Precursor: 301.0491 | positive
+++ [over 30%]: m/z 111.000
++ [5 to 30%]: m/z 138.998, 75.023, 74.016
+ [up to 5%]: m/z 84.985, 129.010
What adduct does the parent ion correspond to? [M+H]+. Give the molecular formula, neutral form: C14H9ClN4O2. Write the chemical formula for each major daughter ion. 111.000 C6H4Cl+, 75.023 C6H3+, 74.016 C6H2+. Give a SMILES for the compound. O=C(Oc1ccc(-n2cnnn2)cc1)c1cccc(Cl)c1. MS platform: Bruker timsTOF Pro 2. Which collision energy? 60 eV. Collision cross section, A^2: 282.0.
